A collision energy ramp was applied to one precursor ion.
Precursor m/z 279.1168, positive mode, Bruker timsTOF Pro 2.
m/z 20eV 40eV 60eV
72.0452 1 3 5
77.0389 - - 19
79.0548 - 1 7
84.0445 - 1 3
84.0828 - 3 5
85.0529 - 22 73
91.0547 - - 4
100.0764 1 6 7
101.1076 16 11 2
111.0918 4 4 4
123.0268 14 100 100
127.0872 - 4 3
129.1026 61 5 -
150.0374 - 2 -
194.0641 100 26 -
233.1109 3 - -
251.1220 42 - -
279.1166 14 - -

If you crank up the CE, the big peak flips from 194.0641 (C10H12NOS+) to 123.0268 (C7H7S+).
adduct	[M+H]+
fragments	251.1220 C13H19N2OS+; 194.0641 C10H12NOS+; 129.1026 C6H13N2O+; 123.0268 C7H7S+; 101.1076 C5H13N2+; 85.0529 C4H7NO+; 77.0389 C6H5+
formula	C14H18N2O2S
smiles	O=C1NCCN(C(=O)CSc2ccccc2)C1CC
